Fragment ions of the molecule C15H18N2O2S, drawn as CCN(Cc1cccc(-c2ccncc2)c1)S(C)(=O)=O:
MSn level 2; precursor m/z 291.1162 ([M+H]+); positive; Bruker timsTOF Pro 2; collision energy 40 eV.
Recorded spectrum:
high [30-100%] | 197.1076 / 169.0887
mid [5-30%] | 211.1231 / 183.0918
low [0-5%] | 155.0732
